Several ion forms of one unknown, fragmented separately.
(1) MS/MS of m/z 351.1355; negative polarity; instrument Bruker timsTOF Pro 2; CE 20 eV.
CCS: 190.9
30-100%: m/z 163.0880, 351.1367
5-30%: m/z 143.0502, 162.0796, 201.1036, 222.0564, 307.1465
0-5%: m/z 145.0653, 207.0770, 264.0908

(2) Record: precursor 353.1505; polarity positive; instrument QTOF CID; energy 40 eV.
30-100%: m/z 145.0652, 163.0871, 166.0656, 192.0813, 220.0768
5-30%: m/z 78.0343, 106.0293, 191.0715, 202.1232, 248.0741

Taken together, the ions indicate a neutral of 352.1428 from 351.1355 as [M-H]-; 352.1432 from 353.1505 as [M+H]+.
- Which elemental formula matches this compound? C20H20N2O4
- Fragmentation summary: from the [M+H]+ precursor, 166.0656 C12H8N+, 163.0871 C9H11N2O+, 145.0652 C10H9O+, 106.0293 C6H4NO+, 78.0343 C5H4N+
- SMILES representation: CCCN(C(=O)c1cc(C(=O)O)ccn1)C(C)c1cc2ccccc2o1
